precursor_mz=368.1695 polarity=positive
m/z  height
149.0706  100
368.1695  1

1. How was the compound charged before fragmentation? [M+H]+
2. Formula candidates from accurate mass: C13H26ClN5O5 (-0.1 ppm), C17H20F3N5O (+0.6 ppm), C19H26FNO3S (+1.3 ppm), C18H25NO7 (-2.4 ppm), C11H25N7O5S (-4.3 ppm); 30 CHNOPSFCl formulas within 5 ppm
3. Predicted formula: C17H20F3N5O
4. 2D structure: O=C(c1cnn2c1CCCC2)N1CCC(n2ccc(C(F)(F)F)n2)CC1
5. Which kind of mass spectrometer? Orbitrap ID-X
6. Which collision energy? NCE 30
